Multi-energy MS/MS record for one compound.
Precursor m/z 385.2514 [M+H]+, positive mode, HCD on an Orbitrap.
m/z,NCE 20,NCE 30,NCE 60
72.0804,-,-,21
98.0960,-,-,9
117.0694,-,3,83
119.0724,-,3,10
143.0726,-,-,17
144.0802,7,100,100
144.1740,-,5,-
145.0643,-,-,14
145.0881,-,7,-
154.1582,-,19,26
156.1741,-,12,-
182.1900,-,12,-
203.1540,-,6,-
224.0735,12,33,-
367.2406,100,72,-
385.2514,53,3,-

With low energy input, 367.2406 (C20H35N2O2S+) is the prominent product ion; with high energy input, 144.0802 (C10H10N+) is.
- Peak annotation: 367.2406 C20H35N2O2S+, 224.0735 C11H14NO2S+, 182.1900 C12H24N+, 156.1741 C10H22N+, 154.1582 C10H20N+, 145.0643 C10H9O+, 144.0802 C10H10N+, 143.0726 C10H9N+
- Molecular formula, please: C20H36N2O3S
- How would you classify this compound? Benzenoids > Benzene and substituted derivatives > Phenylbutylamines
- Structure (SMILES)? CCCCCCCN(CC)CCCC(O)c1ccc(NS(C)(=O)=O)cc1
- Compound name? Ibutilide
